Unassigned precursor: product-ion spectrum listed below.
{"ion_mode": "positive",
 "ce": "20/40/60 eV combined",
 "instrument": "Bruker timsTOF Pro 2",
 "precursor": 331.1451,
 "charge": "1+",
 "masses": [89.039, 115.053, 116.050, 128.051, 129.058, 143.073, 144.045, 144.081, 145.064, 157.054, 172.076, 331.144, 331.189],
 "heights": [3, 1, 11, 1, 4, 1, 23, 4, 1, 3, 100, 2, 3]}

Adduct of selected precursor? [M+H-NH3]+. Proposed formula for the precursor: C21H19N2O2+. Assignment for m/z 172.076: C11H10NO+. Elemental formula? C21H21N3O2. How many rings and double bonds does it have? 13. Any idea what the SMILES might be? CCn1cc(C(=O)N2Cc3ccccc3CC2C(N)=O)c2ccccc21.
